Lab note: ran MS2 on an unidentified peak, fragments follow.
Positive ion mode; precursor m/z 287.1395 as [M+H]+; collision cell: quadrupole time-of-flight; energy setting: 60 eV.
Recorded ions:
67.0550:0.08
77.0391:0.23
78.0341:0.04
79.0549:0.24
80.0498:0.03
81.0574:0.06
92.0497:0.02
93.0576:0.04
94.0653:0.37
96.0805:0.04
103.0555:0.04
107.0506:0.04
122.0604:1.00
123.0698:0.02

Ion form [M+H]+; neutral M computed as 287.1395 - 1.0073 = 286.1322.
Mass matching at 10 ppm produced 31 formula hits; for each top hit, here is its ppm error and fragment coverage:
C9H18N8OS -0.7 ppm, 100%
C16H18N2O3 +1.7 ppm, 100%
C14H15FN6 -7.0 ppm, 100%
No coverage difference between C16H18N2O3 and C14H15FN6 was observed; formula = C16H18N2O3 (+1.7 ppm, RDBE 9).
How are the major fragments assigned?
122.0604 C7H8NO+, loss of C9H11NO2
107.0506 C7H7O+, loss of C9H12N2O2
103.0555 C8H7+, loss of C8H12N2O3
96.0805 C6H10N+, loss of C10H9NO3
94.0653 C6H8N+, loss of C10H11NO3
81.0574 C5H7N+, loss of C11H12NO3
79.0549 C6H7+, loss of C10H12N2O3
78.0341 C5H4N+, loss of C11H15NO3
77.0391 C6H5+, loss of C10H14N2O3; phenyl
Substructure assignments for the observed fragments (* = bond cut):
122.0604 *C(=O)c1ccc(C)n1C
103.0555 *CC(*)c1ccccc1
96.0805 *c1ccc(C)n1C
94.0653 *c1ccc(C)n1C
Conclusion: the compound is Cc1ccc(C(=O)NC(CC(=O)O)c2ccccc2)n1C, formula C16H18N2O3.
